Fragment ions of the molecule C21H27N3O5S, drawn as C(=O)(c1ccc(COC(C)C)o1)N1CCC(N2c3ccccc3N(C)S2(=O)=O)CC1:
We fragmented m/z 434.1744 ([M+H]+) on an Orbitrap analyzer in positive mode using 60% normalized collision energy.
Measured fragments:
69.033	26	C4H5O+
81.033	99	C5H5O+
97.028	40	C5H5O2+
119.060	54	C7H7N2+
120.068	28	C7H8N2+
159.091	100	C10H11N2+
167.070	67	C9H11O3+
172.099	18	C11H12N2+
